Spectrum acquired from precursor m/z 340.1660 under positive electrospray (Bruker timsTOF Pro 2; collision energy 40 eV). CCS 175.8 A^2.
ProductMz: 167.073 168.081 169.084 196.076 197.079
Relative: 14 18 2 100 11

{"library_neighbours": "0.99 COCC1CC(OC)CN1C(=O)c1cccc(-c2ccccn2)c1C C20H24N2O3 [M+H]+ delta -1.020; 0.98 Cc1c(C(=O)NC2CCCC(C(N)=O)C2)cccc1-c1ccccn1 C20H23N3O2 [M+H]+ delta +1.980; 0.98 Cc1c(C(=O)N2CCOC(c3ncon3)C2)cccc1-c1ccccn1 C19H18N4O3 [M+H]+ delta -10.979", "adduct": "[M+H]+", "candidate_formulas": "C11H23ClFN7O2 (+0.4 ppm), C19H21N3O3 (+1.3 ppm), C18H26ClNO3 (-4.1 ppm); 45 CHNOPSFCl formulas within 10 ppm", "formula": "C19H21N3O3", "fragments": "196.076 C13H10NO+; 168.081 C12H10N+; 167.073 C12H9N+", "name": "(2S,4S)-4-methoxy-1-[2-methyl-3-(pyridin-2-yl)benzoyl]pyrrolidine-2-carboxamide", "smiles": "C(N)(=O)C1CC(OC)CN1C(=O)c1cccc(-c2ccccn2)c1C"}
